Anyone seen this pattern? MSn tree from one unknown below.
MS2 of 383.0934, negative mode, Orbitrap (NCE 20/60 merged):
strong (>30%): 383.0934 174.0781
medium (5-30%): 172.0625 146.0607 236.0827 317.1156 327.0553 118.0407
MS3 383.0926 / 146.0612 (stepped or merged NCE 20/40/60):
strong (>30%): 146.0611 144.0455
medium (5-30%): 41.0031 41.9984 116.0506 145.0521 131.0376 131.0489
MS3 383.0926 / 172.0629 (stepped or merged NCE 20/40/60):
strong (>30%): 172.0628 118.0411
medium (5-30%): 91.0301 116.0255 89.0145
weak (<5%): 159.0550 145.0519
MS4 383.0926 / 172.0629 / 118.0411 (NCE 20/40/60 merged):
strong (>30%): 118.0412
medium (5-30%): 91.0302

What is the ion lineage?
C17H15N6O3S-, minus C8H7N5O2S gives C9H8NO-
C17H15N6O3S-, minus C9H9NO3S gives C8H6N5-, minus C2H2N2 gives C6H4N3-
{"adduct": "[M-H]-", "formula": "C17H16N6O3S", "smiles": "Cn1cnnc1-c1cncc(NS(=O)(=O)c2ccc3c(c2)CCC(=O)N3)c1"}
